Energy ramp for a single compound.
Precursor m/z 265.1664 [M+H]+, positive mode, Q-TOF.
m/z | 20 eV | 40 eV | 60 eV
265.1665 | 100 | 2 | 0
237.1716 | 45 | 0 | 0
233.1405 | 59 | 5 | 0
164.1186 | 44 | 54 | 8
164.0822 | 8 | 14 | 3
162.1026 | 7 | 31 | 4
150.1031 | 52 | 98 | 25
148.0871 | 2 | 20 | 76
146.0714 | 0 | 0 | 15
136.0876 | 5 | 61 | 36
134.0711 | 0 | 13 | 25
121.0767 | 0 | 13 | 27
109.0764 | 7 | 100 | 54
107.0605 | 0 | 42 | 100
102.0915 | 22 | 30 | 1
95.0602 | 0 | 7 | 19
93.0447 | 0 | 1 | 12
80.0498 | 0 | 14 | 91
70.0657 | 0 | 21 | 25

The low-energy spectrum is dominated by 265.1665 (C13H21N4O2+), the high-energy spectrum by 107.0605 (C6H7N2+).
Question: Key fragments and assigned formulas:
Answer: 237.1716 C12H21N4O+, 233.1405 C12H17N4O+, 164.1186 C9H14N3+, 164.0822 C8H10N3O+, 162.1026 C9H12N3+, 150.1031 C8H12N3+, 148.0871 C8H10N3+, 146.0714 C8H8N3+
Question: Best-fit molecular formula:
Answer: C13H20N4O2
Question: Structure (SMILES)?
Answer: c1(C)cnc(C)c(N2CCN(CCOC)C(=O)C2)n1
